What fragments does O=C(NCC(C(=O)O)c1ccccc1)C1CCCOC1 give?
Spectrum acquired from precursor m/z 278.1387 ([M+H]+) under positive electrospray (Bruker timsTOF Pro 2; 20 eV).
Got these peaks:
85.066 24
103.055 13
113.060 47
120.081 49
131.050 18
142.087 37
148.076 62
149.061 12
166.087 34
232.134 73
260.129 100
278.140 26
